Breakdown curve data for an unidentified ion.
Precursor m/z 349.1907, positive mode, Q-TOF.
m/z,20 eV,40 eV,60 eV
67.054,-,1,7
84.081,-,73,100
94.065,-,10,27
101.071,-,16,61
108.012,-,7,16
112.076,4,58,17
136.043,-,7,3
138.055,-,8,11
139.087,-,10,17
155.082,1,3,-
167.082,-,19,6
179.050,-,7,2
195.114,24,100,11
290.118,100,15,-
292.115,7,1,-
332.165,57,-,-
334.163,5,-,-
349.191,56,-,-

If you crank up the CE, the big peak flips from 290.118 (C11H20N3O4S+) to 84.081 (C5H10N+).
Adduct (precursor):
[M+H]+
Peak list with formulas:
332.165 C14H26N3O4S+, 290.118 C11H20N3O4S+, 195.114 C10H15N2O2+, 167.082 C8H11N2O2+, 139.087 C7H11N2O+, 138.055 C7H8NO2+, 112.076 C6H10NO+, 108.012 C2H6NO2S+
Chemical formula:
C14H28N4O4S
Compound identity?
N3-{3-[N-(propan-2-yl)methanesulfonamido]propyl}piperidine-1,3-dicarboxamide
Top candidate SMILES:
CC(C)N(CCCNC(=O)C1CCCN(C(N)=O)C1)S(C)(=O)=O
